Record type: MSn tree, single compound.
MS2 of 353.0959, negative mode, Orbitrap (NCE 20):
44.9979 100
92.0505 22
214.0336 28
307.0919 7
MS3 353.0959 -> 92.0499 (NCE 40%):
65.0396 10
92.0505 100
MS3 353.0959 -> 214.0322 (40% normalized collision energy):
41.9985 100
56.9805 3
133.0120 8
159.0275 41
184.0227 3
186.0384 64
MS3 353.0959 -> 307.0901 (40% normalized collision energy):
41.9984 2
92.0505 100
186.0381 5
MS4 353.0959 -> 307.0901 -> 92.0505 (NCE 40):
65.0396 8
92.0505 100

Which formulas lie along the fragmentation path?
C19H17N2O3S- -(C13H11NO3S)-> C6H6N-
C19H17N2O3S- -(C7H9NO2)-> C12H8NOS-
C19H17N2O3S- -(CH2O2)-> C18H15N2OS- -(C12H9NOS)-> C6H6N-
adduct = [M+HCOO]-
formula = C18H16N2OS
smiles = O=C(NCc1ccccc1-c1ccsc1)Nc1ccccc1
